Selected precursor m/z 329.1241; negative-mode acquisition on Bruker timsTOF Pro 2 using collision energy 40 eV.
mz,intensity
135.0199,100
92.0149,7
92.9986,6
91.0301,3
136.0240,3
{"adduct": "[M-H]-", "formula": "C16H18N4O4", "smiles": "O=C(NCc1noc(-c2ccco2)n1)C1(C(=O)NC2CC2)CCC1"}
